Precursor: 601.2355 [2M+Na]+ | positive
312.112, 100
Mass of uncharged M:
289.1227
Q: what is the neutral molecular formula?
C15H16FN3O2
Formula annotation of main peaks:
312.112 C15H16FN3NaO2+
Instrument:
Bruker timsTOF Pro 2
Which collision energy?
stepped 20/40/60 eV
Collision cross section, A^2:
237.1
